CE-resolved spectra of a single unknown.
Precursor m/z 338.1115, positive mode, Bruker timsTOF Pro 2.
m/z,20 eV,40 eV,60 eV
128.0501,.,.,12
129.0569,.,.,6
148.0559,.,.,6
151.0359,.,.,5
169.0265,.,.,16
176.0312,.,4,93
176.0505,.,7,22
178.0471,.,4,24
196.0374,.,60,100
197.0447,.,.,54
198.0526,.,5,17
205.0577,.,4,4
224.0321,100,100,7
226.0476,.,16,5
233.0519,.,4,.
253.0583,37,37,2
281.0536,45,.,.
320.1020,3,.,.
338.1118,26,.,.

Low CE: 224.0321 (C11H5F3NO+) most intense. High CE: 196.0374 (C10H5F3N+) most intense.
Q: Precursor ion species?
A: [M+H]+
Q: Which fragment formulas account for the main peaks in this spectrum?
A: 281.0536 C13H8F3N2O2+; 253.0583 C12H8F3N2O+; 226.0476 C11H7F3NO+; 224.0321 C11H5F3NO+; 198.0526 C10H7F3N+; 197.0447 C10H6F3N+; 196.0374 C10H5F3N+
Q: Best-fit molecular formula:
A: C16H14F3N3O2
Q: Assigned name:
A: N-cyclopropyl-2-{[4-(trifluoromethyl)quinolin-3-yl]formamido}acetamide
Q: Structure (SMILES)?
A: O=C(CNC(=O)c1cnc2ccccc2c1C(F)(F)F)NC1CC1
